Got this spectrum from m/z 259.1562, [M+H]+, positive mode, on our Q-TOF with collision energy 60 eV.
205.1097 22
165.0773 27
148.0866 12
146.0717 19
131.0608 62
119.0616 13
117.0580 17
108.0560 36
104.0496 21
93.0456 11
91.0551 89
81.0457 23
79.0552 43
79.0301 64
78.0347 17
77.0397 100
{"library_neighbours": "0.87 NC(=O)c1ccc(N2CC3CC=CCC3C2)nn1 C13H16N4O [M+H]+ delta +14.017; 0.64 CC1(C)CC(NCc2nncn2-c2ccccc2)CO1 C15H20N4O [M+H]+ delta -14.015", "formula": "C14H18N4O", "fragments": "131.0608 C8H7N2+, 91.0551 C7H7+, 79.0552 C6H7+, 79.0301 C4H3N2+, 77.0397 C6H5+", "name": "6-(2,3,3a,4,7,7a-hexahydro-1H-isoindol-2-yl)-N-methylpyridazine-3-carboxamide", "smiles": "CNC(=O)c1ccc(N2CC3CC=CCC3C2)nn1"}
